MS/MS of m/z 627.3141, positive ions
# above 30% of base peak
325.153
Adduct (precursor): [2M+Na]+
Write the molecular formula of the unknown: C17H22N2O3
MS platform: Bruker timsTOF Pro 2
Collision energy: 20/40/60 eV combined
Collision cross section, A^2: 253.2
